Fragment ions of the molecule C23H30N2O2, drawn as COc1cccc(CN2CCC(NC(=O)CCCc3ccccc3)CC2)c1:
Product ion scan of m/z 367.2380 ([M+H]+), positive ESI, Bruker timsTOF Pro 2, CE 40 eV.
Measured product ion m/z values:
# >30%
121.0652
# 5-30%
91.0545 204.1389
# <5%
77.0388 82.0656 147.0806 367.2380
Collision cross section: 187.8
